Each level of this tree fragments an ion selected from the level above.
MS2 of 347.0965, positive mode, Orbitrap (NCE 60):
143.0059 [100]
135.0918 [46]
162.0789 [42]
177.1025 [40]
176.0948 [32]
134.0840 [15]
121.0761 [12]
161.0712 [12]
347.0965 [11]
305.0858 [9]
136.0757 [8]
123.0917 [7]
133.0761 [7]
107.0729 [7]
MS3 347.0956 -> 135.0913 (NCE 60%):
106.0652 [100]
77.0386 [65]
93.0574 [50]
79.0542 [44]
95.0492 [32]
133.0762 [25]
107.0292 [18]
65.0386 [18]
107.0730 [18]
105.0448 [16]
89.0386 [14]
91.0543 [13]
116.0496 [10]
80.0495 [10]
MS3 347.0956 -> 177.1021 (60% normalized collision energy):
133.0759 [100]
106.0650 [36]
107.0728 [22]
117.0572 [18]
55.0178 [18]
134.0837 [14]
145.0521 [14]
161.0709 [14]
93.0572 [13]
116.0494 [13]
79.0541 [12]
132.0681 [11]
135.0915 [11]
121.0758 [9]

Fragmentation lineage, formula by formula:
C18H17ClFN2O2+ -(C10H6ClFO2)-> C8H11N2+
C18H17ClFN2O2+ -(C8H4ClFO)-> C10H13N2O+
Question: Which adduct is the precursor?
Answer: [M+H]+
Question: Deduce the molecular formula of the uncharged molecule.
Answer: C18H16ClFN2O2
Question: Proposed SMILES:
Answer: CN1C(=O)CCc2cc(NC(=O)Cc3c(F)cccc3Cl)ccc21
Question: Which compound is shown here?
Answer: 2-(2-CHLORO-6-FLUOROPHENYL)-N-(1-METHYL-2-OXO-1,2,3,4-TETRAHYDROQUINOLIN-6-YL)ACETAMIDE
